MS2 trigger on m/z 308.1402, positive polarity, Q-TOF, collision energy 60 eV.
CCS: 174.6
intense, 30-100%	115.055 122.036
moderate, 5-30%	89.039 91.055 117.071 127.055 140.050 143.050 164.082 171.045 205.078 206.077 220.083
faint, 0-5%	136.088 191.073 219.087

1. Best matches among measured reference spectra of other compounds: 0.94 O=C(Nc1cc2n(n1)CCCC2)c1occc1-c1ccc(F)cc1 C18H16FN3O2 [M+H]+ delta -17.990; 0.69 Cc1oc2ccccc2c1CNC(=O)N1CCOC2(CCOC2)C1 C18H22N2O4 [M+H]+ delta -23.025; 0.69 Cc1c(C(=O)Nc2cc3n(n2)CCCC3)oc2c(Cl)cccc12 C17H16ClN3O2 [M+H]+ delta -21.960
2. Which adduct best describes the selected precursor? [M+H]+
3. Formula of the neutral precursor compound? C18H17N3O2
4. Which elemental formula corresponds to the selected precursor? C18H18N3O2+
5. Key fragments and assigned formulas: 171.045 C11H7O2+; 140.050 C10H6N+; 127.055 C10H7+; 122.036 C5H4N3O+; 115.055 C9H7+
6. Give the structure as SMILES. c1(-c2ccccc2)ccoc1C(=O)Nc1cc2n(n1)CCCC2
